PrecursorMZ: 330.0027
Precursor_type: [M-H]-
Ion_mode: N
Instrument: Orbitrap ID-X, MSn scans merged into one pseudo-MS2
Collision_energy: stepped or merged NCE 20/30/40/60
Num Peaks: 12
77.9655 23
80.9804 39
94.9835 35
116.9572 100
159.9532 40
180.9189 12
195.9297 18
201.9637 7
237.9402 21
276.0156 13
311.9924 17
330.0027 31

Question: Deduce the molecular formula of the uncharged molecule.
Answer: C13H14ClNO3S2
Question: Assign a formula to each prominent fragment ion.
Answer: 237.9402 C6H5ClNO3S2-, 159.9532 C4H2NO2S2-, 116.9572 C4H2ClS-, 80.9804 C4HS-, 77.9655 NO2S-
Question: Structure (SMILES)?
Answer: O=S(=O)(NCC(O)Cc1ccccc1)c1ccc(Cl)s1
